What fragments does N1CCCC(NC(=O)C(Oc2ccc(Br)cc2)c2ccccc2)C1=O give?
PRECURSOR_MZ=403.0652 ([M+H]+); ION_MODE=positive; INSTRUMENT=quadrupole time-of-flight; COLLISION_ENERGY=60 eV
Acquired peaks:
```
203.118 | 538
158.097 | 129
154.079 | 75
106.066 | 614
98.061 | 120
91.055 | 78
79.055 | 70
70.066 | 1000
```
CCS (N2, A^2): 192.9
